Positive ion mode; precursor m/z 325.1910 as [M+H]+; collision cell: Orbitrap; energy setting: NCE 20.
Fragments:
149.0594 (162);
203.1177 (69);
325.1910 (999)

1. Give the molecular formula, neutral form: C20H24N2O2
2. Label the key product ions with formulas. 203.1177 C12H15N2O+; 149.0594 C9H9O2+
3. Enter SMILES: COc1cc(C(=O)N2CCC(Cc3cccnc3)CC2)ccc1C
